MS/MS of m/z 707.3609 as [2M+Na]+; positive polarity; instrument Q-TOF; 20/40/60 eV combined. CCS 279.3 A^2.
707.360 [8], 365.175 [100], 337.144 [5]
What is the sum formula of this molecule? C19H23FN4O.
